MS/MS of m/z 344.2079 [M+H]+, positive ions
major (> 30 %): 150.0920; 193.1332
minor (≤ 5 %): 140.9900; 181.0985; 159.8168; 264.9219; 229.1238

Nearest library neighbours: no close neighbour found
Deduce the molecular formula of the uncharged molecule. C18H25N5O2
Interpreted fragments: 193.1332 C11H17N2O+; 150.0920 C9H12NO+
Canonical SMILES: CCc1nn(C)cc1NC(=O)N1CCN(c2ccccc2OC)CC1
Which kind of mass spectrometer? Bruker timsTOF Pro 2
Energy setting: stepped 20/40/60 eV
Collision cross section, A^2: 255.2
